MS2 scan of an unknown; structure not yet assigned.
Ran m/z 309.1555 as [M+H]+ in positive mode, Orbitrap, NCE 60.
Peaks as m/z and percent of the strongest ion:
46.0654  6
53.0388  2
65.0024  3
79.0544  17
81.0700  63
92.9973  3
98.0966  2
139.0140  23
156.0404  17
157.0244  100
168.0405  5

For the [M+H]+ case the neutral comes to 309.1555 - 1.0073 = 308.1482 Da.
The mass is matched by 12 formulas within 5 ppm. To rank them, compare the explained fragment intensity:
C14H20N4O4 -0.8 ppm, 100%
C12H22F2N4OS 0.0 ppm, 99%
C14H26ClFN2S -2.3 ppm, 87%
C9H21ClN8O2 +2.0 ppm, 56%
C15H21FN4S +3.7 ppm, 47%
Equal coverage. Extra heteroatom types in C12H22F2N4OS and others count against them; C14H20N4O4 stands (-0.8 ppm, RDBE 7).
Product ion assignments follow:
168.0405 C6H6N3O3+, loss of C8H15NO
156.0404 C5H6N3O3+, loss of C9H15NO
139.0140 C5H3N2O3+, loss of C9H18N2O
81.0700 C6H9+, loss of C8H12N4O4
79.0544 C6H7+, loss of C8H14N4O4
46.0654 C2H8N+, loss of C12H13N3O4
Bond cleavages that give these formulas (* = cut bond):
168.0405 *CNC(=O)c1cc(C(=O)O)[nH]n1
156.0404 *NC(=O)c1cc(C(=O)O)[nH]n1
139.0140 *C(=O)c1cc(C(=O)O)[nH]n1
81.0700 *CC1(*)CCCC1
The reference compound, CN(C)C(=O)C1(CNC(=O)c2cc(C(=O)O)[nH]n2)CCCC1, has the formula C14H20N4O4.
